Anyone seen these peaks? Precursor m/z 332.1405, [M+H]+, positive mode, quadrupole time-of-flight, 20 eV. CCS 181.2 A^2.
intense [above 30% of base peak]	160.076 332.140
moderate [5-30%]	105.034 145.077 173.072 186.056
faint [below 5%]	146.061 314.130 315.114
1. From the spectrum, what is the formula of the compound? C20H17N3O2
2. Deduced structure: C(=O)(Nc1ccc2[nH]c(C)cc2c1)c1c(C)noc1-c1ccccc1
